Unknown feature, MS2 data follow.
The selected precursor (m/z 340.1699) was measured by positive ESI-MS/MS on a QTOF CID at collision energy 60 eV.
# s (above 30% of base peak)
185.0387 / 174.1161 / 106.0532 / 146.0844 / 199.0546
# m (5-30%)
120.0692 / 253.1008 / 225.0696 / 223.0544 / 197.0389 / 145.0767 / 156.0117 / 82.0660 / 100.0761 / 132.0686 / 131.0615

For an [M+H]+ ion, the uncharged species has mass 340.1699 - 1.0073 = 339.1626 Da.
Taking C16H25N3O3S from the 41 candidates at 10 ppm (+2.8 ppm error, RDBE 6).
Fragment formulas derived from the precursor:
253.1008 C12H17N2O2S+, loss of morpholine (C4H9NO)
225.0696 C10H13N2O2S+, loss of C6H13NO
223.0544 C10H11N2O2S+, loss of C6H15NO
174.1161 C11H14N2+, loss of C5H12NO3S
156.0117 C6H6NO2S+, loss of C10H20N2O
146.0844 C9H10N2+, loss of C7H16NO3S
145.0767 C9H9N2+, loss of C7H17NO3S
120.0692 C7H8N2+, loss of C9H18NO3S
106.0532 C6H6N2+, loss of C10H20NO3S
So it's CS(=O)(=O)c1ccc(N2CCC(CN3CCOCC3)CC2)nc1, which fits C16H25N3O3S.
